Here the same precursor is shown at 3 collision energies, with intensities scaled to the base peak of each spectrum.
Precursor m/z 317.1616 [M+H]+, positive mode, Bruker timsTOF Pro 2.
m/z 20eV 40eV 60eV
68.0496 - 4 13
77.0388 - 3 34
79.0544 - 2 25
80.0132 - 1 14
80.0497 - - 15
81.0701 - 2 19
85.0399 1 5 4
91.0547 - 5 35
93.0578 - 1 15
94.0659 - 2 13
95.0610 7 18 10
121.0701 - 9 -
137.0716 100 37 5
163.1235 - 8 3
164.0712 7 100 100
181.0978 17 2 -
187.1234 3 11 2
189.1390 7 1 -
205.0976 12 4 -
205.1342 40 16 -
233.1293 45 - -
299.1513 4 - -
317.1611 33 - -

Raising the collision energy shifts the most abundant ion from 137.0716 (C7H9N2O+) to 164.0712 (C9H10NO2+).
fragments: 233.1293 C13H17N2O2+, 205.1342 C12H17N2O+, 205.0976 C11H13N2O2+, 187.1234 C12H15N2+, 181.0978 C9H13N2O2+, 164.0712 C9H10NO2+, 137.0716 C7H9N2O+, 95.0610 C5H7N2+
formula: C16H20N4O3
smiles: Cc1nc(C2(NC(=O)c3noc4c3CCCCC4)CCC2)no1
